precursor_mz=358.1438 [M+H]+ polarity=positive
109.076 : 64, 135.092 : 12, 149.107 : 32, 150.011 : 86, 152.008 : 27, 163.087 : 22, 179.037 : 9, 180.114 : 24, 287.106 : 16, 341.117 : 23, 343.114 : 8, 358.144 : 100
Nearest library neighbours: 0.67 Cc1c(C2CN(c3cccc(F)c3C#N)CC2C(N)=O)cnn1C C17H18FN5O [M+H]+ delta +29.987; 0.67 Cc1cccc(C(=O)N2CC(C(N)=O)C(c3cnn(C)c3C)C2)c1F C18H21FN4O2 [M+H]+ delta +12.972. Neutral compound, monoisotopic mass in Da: 357.1356. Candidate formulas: C18H20ClN5O (+2.5 ppm), C14H24N5O2PS (-6.5 ppm), C15H20FN3O6 (+8.1 ppm); 69 CHNOPSFCl formulas within 10 ppm. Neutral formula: C18H20ClN5O. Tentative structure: Cc1c(C2CN(Cc3ccc(Cl)cc3C#N)CC2C(N)=O)cnn1C. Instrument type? Bruker timsTOF Pro 2. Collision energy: stepped 20/40/60 eV. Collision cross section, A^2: 188.4.
